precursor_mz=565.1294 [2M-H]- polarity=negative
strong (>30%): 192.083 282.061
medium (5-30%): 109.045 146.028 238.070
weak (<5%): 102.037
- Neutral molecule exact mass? 283.0678
- Which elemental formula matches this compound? C13H14FNO3S
- SMILES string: O=C(Cc1ccc(F)cc1)NC1(C(=O)O)CCSC1
- Instrument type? Bruker timsTOF Pro 2
- Energy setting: 20/40/60 eV combined
- Collision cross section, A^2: 242.2
